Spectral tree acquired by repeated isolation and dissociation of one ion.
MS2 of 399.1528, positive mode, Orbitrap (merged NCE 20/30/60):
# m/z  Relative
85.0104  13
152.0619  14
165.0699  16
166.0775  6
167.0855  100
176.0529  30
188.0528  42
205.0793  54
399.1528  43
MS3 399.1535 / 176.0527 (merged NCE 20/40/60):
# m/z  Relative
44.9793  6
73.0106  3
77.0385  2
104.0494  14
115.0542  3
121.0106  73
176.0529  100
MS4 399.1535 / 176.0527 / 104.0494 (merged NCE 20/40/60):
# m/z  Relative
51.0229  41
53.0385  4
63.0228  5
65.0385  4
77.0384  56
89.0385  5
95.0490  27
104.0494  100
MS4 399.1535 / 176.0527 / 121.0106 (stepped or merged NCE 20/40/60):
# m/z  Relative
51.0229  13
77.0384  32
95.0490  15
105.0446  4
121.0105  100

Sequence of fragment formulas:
C25H23N2OS+, minus C15H13NO gives C10H10NS+, minus C3H4S gives C7H6N+
C25H23N2OS+, minus C15H13NO gives C10H10NS+, minus C3H5N gives C7H5S+
What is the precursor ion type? [M+H]+
Molecular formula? C25H22N2OS
Canonical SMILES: O=C(NCCc1csc(-c2ccccc2)n1)C(c1ccccc1)c1ccccc1
Can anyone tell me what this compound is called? 2,2-diphenyl-N-[2-(2-phenyl-1,3-thiazol-4-yl)ethyl]acetamide
